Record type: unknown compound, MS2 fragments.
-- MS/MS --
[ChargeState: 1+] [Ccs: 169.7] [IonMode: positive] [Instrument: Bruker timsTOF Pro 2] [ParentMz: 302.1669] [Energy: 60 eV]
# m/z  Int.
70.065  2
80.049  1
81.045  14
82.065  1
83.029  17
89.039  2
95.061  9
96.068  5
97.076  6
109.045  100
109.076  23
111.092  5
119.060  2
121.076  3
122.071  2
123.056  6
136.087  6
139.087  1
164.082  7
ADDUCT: [M+H]+
FORMULA: C17H20FN3O
SMILES: Cc1cc(C(=O)N(Cc2ccccc2F)C2CCC2)n(C)n1
